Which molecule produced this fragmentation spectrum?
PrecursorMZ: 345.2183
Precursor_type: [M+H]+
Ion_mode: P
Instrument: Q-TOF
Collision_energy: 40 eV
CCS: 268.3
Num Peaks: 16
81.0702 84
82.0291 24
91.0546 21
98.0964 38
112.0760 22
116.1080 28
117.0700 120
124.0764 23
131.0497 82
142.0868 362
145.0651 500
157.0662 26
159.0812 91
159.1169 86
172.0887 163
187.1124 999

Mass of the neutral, [M+H]+ basis: 345.2183 - 1.0073 = 344.2110 Da
26 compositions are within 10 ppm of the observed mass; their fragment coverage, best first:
C20H28N2O3 +3.0 ppm, 98%
C25H28O -8.7 ppm, 80%
C17H30ClFN4 -9.5 ppm, 75%
C11H30FN6O3P +2.7 ppm, 49%
C25H28O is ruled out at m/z 142.0868, a fragment that C20H28N2O3 explains as C7H12NO2+.
Top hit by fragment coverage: C20H28N2O3 [+3.0 ppm, RDBE 8]
Fragments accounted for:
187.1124 C13H15O+, loss of C7H14N2O2
172.0887 C12H12O+, loss of C8H17N2O2
159.1169 C12H15+, loss of C8H14N2O3
145.0651 C10H9O+, loss of C10H20N2O2
142.0868 C7H12NO2+, loss of C13H17NO
117.0700 C9H9+, loss of C11H20N2O3
81.0702 C6H9+, loss of C14H20N2O3
Fragment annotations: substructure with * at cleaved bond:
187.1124 *C(c1oc2ccccc2c1C)C(C)C
145.0651 *C(*)c1oc2ccccc2c1C
142.0868 *C(=O)N1CC(C)C(CO)C1
Here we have (3S,4S)-3-(hydroxymethyl)-4-methyl-N-[2-methyl-1-(3-methyl-1-benzofuran-2-yl)propyl]pyrrolidine-1-carboxamide, C20H28N2O3, whose SMILES is Cc1c(C(NC(=O)N2CC(C)C(CO)C2)C(C)C)oc2ccccc12.
